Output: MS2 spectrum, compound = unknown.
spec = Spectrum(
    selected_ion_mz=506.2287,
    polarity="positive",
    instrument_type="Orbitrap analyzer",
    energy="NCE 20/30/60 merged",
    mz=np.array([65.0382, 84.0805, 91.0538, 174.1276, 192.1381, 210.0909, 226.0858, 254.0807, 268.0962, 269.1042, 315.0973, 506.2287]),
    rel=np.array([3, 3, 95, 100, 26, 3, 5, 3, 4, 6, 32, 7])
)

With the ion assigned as [M+H]+, the free molecule has mass 506.2287 - 1.0073 = 505.2214.
127 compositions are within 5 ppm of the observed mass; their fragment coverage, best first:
C28H31N3O6 +0.3 ppm, 100%
C27H37FNO3PS -0.3 ppm, 100%
C26H33F2N3O3S +0.7 ppm, 100%
C21H31N9O4S -1.1 ppm, 100%
Tied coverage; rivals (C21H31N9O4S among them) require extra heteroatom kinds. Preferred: C28H31N3O6, +0.3 ppm, RDBE 15.
Identify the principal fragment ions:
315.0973 C16H15N2O5+, loss of C12H17NO
269.1042 C16H15NO3+, loss of C12H17N2O3
268.0962 C16H14NO3+, loss of C12H18N2O3
226.0858 C14H12NO2+, loss of C14H20N2O4
192.1381 C12H18NO+, loss of C16H14N2O5
174.1276 C12H16N+, loss of C16H16N2O6
91.0538 C7H7+, loss of C21H25N3O6; benzyl/tropylium
Possible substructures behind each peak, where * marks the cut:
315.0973 *C(=O)C1=C(C)NC(C)=C(C(=O)OC)C1c1cccc([N+](=O)[O-])c1
269.1042 *C(=O)C1=C(C)NC(C)=C(C(=O)OC)C1c1cccc(*)c1
268.0962 *C(=O)C1=C(C)NC(C)=C(C(=O)OC)C1c1cccc(*)c1
192.1381 *OC1CCCN(Cc2ccccc2)C1
The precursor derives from Benidipine (C28H31N3O6), SMILES COC(=O)C1=C(C)NC(C)=C(C(=O)OC2CCCN(Cc3ccccc3)C2)C1c1cccc([N+](=O)[O-])c1.
